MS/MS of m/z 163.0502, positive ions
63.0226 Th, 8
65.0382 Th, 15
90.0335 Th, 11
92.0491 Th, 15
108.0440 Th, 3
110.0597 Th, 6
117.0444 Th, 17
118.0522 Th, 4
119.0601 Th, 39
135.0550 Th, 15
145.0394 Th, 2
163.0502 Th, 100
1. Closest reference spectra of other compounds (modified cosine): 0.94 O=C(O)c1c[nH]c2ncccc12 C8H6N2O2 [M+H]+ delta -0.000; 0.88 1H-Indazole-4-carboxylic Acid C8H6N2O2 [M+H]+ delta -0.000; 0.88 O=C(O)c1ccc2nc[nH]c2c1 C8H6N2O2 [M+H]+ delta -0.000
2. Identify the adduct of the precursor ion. [M+H]+
3. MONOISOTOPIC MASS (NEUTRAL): 162.0429
4. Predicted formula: C8H6N2O2
5. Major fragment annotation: 135.0550 C7H7N2O+, 119.0601 C7H7N2+, 117.0444 C7H5N2+
6. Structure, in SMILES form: O=C(O)c1cnc2[nH]ccc2c1
7. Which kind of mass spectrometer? Orbitrap ID-X
8. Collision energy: NCE 20/45/60 merged
